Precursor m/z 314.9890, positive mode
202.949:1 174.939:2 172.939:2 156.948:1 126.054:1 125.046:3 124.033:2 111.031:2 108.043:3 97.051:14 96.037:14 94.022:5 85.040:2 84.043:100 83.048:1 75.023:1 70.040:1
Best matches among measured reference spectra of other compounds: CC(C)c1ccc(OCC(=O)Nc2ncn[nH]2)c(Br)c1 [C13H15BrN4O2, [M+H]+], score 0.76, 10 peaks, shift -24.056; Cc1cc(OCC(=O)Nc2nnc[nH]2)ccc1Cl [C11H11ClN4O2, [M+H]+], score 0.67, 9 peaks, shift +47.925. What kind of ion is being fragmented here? [M+H]+. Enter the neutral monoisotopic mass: 313.9815. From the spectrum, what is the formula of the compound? C10H8BrFN4O2. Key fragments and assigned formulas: 97.051 C3H5N4+; 96.037 C6H5F+; 94.022 C6H3F+. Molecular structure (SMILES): O=C(COc1ccc(Br)cc1F)Nc1nnc[nH]1. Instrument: Bruker timsTOF Pro 2. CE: 60 eV. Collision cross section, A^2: 165.5.
